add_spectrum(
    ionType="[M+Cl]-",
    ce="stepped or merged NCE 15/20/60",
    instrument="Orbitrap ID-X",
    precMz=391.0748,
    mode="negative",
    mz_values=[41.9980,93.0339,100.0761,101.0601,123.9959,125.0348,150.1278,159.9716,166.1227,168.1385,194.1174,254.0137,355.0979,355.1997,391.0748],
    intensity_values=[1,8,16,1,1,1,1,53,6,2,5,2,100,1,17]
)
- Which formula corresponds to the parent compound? C17H22Cl2N2O2
- Major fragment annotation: 355.0979 C17H21Cl2N2O2-, 159.9716 C6H4Cl2N-, 100.0761 C5H10NO-
- SMILES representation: C1CC(C(=O)Nc2ccc(Cl)c(Cl)c2)CCN1C(=O)C(C)(C)C
